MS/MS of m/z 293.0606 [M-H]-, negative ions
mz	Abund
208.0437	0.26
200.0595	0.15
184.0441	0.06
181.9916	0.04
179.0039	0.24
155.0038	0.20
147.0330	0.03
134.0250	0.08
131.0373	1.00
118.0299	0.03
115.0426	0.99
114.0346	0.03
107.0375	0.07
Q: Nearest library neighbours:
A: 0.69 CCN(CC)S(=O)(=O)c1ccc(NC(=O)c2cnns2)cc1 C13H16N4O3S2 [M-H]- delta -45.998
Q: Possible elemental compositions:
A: C13H14N2O4S (+1.5 ppm), C16H10F4O (+3.7 ppm), C10H12F2N2O6 (+5.2 ppm), C10H18N2O4S2 (-9.9 ppm); 58 CHNOPSFCl formulas within 10 ppm
Q: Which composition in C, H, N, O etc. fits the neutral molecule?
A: C13H14N2O4S
Q: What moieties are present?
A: amide; sulfone; benzene ring
Q: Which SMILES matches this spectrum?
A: CCS(=O)(=O)c1ccc(NC(=O)c2cc(C)no2)cc1
Q: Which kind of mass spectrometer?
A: Bruker timsTOF Pro 2
Q: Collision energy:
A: 40 eV
Q: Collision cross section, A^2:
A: 169.3
